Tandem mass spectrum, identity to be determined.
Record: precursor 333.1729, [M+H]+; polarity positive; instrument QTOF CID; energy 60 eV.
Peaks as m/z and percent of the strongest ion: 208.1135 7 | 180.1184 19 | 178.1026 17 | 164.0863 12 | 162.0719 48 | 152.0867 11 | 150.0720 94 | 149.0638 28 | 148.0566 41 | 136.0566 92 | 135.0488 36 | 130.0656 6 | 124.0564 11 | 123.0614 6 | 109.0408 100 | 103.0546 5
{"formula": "C17H21FN4O2", "smiles": "c1(F)ccc(N2CCOCC2)c(C(C)NC(=O)c2cn[nH]c2C)c1"}
